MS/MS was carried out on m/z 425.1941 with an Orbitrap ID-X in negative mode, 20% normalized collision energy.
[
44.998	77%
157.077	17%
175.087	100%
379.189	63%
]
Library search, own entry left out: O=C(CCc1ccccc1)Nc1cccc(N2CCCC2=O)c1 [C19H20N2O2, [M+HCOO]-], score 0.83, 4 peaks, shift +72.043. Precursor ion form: [M+HCOO]-. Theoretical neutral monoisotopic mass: 380.1961. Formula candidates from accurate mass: C20H24N6O2 (-0.5 ppm), C15H25ClN10 (+1.8 ppm), C17H30F6S (-3.5 ppm); 34 CHNOPSFCl formulas within 5 ppm. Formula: C20H24N6O2. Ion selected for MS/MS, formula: C21H25N6O4-. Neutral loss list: CH2O2 (formic acid from the adduct) to 379.189. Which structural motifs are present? lactam, urea, benzene ring, piperidine, pyrimidine. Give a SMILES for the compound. C(=O)(Nc1ccccc1N1CCCC1=O)NC1CCCN(c2ncccn2)C1.
